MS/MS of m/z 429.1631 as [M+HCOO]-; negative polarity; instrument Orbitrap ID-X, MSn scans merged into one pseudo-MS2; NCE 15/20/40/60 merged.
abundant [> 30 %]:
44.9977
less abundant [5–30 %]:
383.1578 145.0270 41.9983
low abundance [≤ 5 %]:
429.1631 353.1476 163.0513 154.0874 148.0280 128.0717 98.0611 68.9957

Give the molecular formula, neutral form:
C19H23F3N2O3
Precursor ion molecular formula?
C20H24F3N2O5-
Annotated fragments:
383.1578 C19H22F3N2O3-; 145.0270 C7H4F3-; 128.0717 C6H10NO2-; 41.9983 CNO-
Top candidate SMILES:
O=C(NC1CCN(C(=O)c2ccccc2C(F)(F)F)CC1)C1CCOCC1
